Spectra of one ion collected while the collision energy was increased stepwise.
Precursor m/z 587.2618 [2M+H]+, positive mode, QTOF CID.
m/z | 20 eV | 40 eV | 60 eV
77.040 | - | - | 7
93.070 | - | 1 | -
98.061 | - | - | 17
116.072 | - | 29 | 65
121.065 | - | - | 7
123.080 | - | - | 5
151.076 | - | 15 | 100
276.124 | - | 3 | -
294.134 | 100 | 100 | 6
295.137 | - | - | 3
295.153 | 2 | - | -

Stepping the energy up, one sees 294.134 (C15H20NO5+) lose its lead to 151.076 (C9H11O2+).
Question: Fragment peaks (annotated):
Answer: 294.134 C15H20NO5+; 151.076 C9H11O2+; 116.072 C5H10NO2+; 98.061 C5H8NO+
Question: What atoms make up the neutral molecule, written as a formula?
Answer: C15H19NO5
Question: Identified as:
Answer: 1-[2-(2,6-dimethoxyphenyl)acetyl]pyrrolidine-3-carboxylic acid
Question: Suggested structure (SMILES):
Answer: COc1cccc(OC)c1CC(=O)N1CCC(C(=O)O)C1
